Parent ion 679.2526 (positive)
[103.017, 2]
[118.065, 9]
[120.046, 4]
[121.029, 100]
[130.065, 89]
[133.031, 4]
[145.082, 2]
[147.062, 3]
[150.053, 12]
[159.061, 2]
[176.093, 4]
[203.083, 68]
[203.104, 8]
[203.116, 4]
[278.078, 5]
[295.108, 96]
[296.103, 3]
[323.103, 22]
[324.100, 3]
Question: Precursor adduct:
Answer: [2M+H]+
Question: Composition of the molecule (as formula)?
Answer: C18H17N3O4
Question: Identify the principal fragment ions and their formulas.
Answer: 323.103 C18H15N2O4+, 295.108 C17H15N2O3+, 203.083 C11H11N2O2+, 150.053 C8H8NO2+, 130.065 C9H8N+, 121.029 C7H5O2+, 120.046 C7H6NO+, 118.065 C8H8N+
Question: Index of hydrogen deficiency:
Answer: 12
Question: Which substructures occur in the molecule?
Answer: amide; benzene ring
Question: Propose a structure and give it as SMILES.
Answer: c1(OCC(=O)N2c3ccccc3CC2C(N)=O)ccc(C(N)=O)cc1
Question: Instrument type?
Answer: Bruker timsTOF Pro 2
Question: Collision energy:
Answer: 60 eV
Question: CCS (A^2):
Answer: 246.1
